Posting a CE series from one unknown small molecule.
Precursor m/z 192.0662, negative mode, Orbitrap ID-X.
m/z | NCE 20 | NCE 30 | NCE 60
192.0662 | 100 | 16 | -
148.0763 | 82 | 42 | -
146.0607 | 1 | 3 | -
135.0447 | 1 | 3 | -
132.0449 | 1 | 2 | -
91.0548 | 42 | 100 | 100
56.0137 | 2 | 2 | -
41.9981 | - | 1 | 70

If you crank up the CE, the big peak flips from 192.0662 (C10H10NO3-) to 91.0548 (C7H7-).
State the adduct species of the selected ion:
[M-H]-
Determine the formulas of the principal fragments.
148.0763 C9H10NO-, 91.0548 C7H7-, 41.9981 CNO-
Which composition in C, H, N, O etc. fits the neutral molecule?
C10H11NO3
Any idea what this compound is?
2-Methylhippuric acid
Deduced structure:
Cc1ccccc1C(=O)NCC(=O)O
